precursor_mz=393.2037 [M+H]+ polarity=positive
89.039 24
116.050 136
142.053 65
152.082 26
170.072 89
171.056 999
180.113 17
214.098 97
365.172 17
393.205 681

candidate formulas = C21H24N6O2 (+0.9 ppm), C18H30F2N2O3S (+4.9 ppm), C25H28O4 (-6.0 ppm), C29H25F (+6.1 ppm); 86 CHNOPSFCl formulas within 10 ppm
formula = C21H24N6O2
smiles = CCOc1cc(C)nc(N2CCN(C(=O)c3ccn(-c4ccccc4)n3)CC2)n1
name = 4-ethoxy-6-methyl-2-[4-(1-phenyl-1H-pyrazole-3-carbonyl)piperazin-1-yl]pyrimidine
instrument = Bruker timsTOF Pro 2
collision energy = 20/40/60 eV combined
ccs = 190.1
